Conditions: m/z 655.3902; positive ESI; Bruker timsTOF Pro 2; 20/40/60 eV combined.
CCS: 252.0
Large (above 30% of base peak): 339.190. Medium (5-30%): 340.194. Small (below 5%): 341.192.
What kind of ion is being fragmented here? [2M+Na]+
Molecular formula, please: C16H24N6O
Give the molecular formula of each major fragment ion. 339.190 C16H24N6NaO+
RDB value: 8
